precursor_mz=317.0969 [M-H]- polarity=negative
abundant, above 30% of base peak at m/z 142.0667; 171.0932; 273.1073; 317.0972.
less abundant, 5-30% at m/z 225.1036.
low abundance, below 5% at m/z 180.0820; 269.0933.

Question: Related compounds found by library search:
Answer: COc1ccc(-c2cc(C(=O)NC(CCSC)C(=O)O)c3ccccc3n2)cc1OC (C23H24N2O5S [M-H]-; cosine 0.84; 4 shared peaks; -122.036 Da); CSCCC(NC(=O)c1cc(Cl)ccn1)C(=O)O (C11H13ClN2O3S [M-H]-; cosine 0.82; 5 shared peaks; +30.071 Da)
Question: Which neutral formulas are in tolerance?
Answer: C16H18N2O3S (+1.1 ppm), C11H19ClN6OS (+3.8 ppm), C14H23O4PS (-4.1 ppm), C8H17ClF2N6O3 (+7.2 ppm), C9H23N2O6PS (+8.6 ppm); 63 CHNOPSFCl formulas within 10 ppm
Question: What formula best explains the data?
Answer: C16H18N2O3S
Question: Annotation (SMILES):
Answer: OC(=O)C(CCSC)NC(=O)c1cc(C)nc2ccccc12
Question: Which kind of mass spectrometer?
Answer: Bruker timsTOF Pro 2
Question: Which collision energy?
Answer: 20/40/60 eV combined
Question: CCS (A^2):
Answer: 182.0
